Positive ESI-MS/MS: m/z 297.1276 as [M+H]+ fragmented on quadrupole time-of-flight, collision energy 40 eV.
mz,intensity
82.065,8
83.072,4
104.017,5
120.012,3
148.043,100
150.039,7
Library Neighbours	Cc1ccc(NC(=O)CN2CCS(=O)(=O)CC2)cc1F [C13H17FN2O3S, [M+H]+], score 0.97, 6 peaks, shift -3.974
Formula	C14H20N2O3S
Smiles	Cc1cccc(C)c1NC(=O)CN1CCS(=O)(=O)CC1
Name	N-(2,6-dimethylphenyl)-2-(1,1-dioxo-1lambda6-thiomorpholin-4-yl)acetamide
